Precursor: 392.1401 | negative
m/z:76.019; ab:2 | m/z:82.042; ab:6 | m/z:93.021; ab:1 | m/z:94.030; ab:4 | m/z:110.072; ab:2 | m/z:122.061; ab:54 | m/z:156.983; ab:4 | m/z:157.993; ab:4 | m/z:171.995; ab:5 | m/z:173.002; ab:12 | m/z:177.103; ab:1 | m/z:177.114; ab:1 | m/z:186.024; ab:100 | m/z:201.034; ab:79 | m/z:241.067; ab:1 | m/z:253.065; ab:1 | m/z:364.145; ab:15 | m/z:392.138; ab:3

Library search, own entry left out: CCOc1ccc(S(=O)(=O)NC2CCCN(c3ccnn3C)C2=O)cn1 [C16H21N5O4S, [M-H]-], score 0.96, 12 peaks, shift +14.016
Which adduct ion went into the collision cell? [M-H]-
Neutral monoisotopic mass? 393.1471
Formulas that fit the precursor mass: C17H23N5O4S (+0.8 ppm), C18H19N9S (-2.6 ppm), C11H26Cl2FN7O3 (+4.0 ppm), C13H29ClFN3O5S (-6.8 ppm), C17H24ClN7S (-7.3 ppm); 118 CHNOPSFCl formulas within 10 ppm
Anyone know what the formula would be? C17H23N5O4S
Major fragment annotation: 364.145 C16H22N5O3S-, 186.024 C7H8NO3S-, 122.061 C7H8NO-
Rings/DBs: 9
Assigned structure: CCOc1ccc(S(=O)(=O)NC2CCCN(c3ccnn3CC)C2=O)cn1
Which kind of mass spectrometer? Bruker timsTOF Pro 2
Collision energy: 40 eV
CCS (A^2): 192.9
